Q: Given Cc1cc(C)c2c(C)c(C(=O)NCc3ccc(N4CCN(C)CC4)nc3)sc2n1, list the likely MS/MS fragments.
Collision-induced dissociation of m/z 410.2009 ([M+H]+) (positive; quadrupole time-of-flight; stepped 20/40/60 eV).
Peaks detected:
- 410.2018; I=100 C22H28N5OS+
- 379.1596; I=7 C21H23N4OS+
- 355.1437; I=10
- 353.1438; I=93 C19H21N4OS+
- 221.0746; I=23 C11H13N2OS+
- 206.0463; I=4
- 204.0482; I=62 C11H10NOS+
- 190.1345; I=55 C11H16N3+
- 178.1344; I=7 C10H16N3+
- 178.0682; I=6 C10H12NS+
- 176.0822; I=10 C9H10N3O+
- 176.0532; I=13 C10H10NS+
- 151.0873; I=3
- 148.0879; I=5 C8H10N3+
- 147.0919; I=3 C9H11N2+
- 134.0835; I=12 C8H10N2+
- 133.0766; I=23 C8H9N2+
- 132.0815; I=4 C9H10N+
- 121.0764; I=5 C7H9N2+
- 106.0656; I=8
CCS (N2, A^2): 212.3
